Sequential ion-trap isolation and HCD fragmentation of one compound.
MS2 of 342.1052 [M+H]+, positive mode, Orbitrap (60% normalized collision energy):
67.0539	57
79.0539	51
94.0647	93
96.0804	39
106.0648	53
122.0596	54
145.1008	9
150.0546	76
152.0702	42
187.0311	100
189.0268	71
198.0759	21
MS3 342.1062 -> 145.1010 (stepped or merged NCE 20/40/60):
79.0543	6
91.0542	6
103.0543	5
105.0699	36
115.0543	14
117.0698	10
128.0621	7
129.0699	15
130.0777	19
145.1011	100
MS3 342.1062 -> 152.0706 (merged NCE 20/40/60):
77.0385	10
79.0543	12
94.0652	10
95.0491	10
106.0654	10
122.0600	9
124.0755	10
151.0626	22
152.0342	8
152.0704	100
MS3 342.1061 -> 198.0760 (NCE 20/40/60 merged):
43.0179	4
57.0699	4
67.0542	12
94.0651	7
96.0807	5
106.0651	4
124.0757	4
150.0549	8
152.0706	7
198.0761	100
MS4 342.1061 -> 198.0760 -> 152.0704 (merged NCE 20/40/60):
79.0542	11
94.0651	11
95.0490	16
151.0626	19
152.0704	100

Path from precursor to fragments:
C15H15F3N3O3+ -(C7H5F3N2O)-> C8H10NO2+
- Formula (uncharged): C15H14F3N3O3
- Assigned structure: O=C(Nc1ccc(C(F)(F)F)nc1)c1coc(C2CCOCC2)n1
